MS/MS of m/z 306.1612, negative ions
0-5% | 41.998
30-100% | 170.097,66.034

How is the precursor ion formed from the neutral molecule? [M-H]-. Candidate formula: C19H21N3O. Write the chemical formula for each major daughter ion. 66.034 C4H4N-; 41.998 CNO-. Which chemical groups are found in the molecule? amide, benzene ring, pyridine. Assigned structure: CC(C)c1cc(C(=O)NCCn2cccc2)c2ccccc2n1. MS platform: Orbitrap ID-X. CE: NCE 60.
